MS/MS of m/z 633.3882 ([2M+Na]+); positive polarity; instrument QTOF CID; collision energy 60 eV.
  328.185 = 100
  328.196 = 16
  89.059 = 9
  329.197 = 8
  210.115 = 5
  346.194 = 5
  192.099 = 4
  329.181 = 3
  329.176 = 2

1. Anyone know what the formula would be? C18H27NO3
2. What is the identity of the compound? N-cycloheptyl-3-methoxy-4-propoxybenzamide
3. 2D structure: CCCOc1ccc(C(=O)NC2CCCCCC2)cc1OC
